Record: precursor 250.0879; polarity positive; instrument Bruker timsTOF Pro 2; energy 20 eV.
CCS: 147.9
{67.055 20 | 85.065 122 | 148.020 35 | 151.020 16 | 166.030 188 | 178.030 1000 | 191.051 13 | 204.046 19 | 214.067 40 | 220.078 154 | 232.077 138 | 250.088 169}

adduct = [M+H]+
formula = C13H12FNO3
fragments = 232.077 C13H11FNO2+, 220.078 C12H11FNO2+, 178.030 C9H5FNO2+, 166.030 C8H5FNO2+, 85.065 C5H9O+
smiles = O=C1c2ccc(F)cc2C(=O)N1CC1CCOC1
